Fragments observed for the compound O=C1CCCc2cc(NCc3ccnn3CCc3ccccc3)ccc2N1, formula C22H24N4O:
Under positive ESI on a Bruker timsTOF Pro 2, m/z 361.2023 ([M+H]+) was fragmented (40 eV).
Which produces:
mz	77.040	79.055	81.046	91.055	103.055	104.063	105.071	115.055	117.071	143.074	147.092	158.097	159.094	170.084	176.095	177.103	185.108	189.103	256.133	281.166
intensity	0.057	0.071	0.176	0.034	0.081	0.182	0.895	0.030	0.158	0.034	0.043	0.060	0.033	0.067	0.114	0.097	1.000	0.362	0.136	0.041
ion	C6H5+	C6H7+	C4H5N2+	C7H7+	C8H7+	C8H8+	C8H9+	C9H7+	C9H9+	C10H9N+	C9H11N2+	C11H12N+	C10H11N2+	C11H10N2+	C10H12N2O+	C10H13N2O+	C12H13N2+	C11H13N2O+	C14H16N4O+	-
